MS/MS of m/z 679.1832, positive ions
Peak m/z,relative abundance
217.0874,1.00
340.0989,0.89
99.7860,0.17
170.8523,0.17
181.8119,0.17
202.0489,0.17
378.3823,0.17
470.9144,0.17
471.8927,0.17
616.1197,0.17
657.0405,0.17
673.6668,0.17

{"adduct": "[2M+H]+", "formula": "C14H17N3O5S", "rdbe": "8", "smiles": "O=S(=O)(CCOC)Nc1ccc(-c2nn(C)cc2C(=O)O)cc1", "instrument": "Bruker timsTOF Pro 2", "collision_energy": "40 eV", "ccs": "239.9"}
